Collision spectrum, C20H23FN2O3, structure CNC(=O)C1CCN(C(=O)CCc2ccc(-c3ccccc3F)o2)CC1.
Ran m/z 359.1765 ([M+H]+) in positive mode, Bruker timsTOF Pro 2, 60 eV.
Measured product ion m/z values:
LOW ABUNDANCE [≤ 5 %]: [77.0389 [C6H5+]	143.1183 [C7H15N2O+]]
LESS ABUNDANT [5–30 %]: [82.0652 [C5H8N+]	94.0654 [C6H8N+]	95.0294 [C6H4F+]	123.0246	145.0453 [C10H6F+]	147.0601 [C10H8F+]]
ABUNDANT [> 30 %]: [84.0811 [C5H10N+]	112.0761 [C6H10NO+]	127.0547 [C10H7+]	146.0531 [C10H7F+]	175.0558 [C11H8FO+]]
Collision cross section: 186.6
